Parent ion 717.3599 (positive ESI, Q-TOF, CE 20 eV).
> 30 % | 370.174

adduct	[2M+Na]+
neutral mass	347.1845
formula	C18H25N3O4
precursor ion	C36H50N6NaO8+
fragments	370.174 C18H25N3NaO4+
